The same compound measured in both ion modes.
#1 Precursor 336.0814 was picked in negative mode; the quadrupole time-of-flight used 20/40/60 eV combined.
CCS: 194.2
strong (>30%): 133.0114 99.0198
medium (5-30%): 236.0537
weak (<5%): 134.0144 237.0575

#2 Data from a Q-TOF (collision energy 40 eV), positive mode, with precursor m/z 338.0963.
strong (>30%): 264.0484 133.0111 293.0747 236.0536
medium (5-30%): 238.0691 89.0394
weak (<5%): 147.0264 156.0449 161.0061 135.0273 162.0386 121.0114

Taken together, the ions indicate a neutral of 337.0887 from 336.0814 as [M-H]-, 337.0890 from 338.0963 as [M+H]+.
Question: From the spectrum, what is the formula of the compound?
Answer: C18H15N3O2S
Question: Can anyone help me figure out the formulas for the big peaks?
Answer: from the [M+H]+ precursor, 293.0747 C17H13N2OS+; 264.0484 C16H10NOS+; 238.0691 C15H12NS+; 236.0536 C15H10NS+
Question: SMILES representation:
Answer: NC(=O)CNC(=O)c1sc(-c2ccccc2)nc1-c1ccccc1
Question: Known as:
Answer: 2-[(2,4-diphenyl-1,3-thiazol-5-yl)formamido]acetamide
